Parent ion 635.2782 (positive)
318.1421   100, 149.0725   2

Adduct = [2M+H]+
Neutral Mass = 317.1340
Formula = C17H17F2N3O
Rdbe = 10
Instrument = Bruker timsTOF Pro 2
Collision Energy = 20 eV
Ccs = 235.8
